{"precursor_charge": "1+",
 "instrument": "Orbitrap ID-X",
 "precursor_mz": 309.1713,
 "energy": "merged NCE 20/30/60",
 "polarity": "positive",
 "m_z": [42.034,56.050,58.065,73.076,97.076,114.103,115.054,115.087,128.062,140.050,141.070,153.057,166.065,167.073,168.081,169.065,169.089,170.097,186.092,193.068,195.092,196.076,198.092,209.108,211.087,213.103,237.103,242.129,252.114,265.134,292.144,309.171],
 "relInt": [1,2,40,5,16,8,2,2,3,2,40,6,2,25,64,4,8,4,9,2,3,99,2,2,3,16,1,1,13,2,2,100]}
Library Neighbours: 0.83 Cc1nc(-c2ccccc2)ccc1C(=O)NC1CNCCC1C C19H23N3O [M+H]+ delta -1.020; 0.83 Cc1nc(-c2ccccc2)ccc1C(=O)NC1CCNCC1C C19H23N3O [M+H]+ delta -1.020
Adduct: [M+H]+
Neutral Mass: 308.1637
Formula: C18H20N4O
Fragments: 168.081 C12H10N+, 167.073 C12H9N+, 58.065 C3H8N+
Rdbe: 11
Smiles: CNC(C)Cc1noc(-c2ccc(-c3ccccc3)nc2C)n1
